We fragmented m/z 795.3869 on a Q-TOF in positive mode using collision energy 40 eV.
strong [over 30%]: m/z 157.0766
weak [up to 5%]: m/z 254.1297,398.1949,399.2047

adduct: [2M+H]+
formula: C24H23N5O
fragments: 398.1949 C24H24N5O+, 157.0766 C10H9N2+
groups: amide; benzene ring; pyrazole
smiles: CN(Cc1cnn(-c2ccccc2)c1)C(=O)c1cc(C2CC2)nn1-c1ccccc1
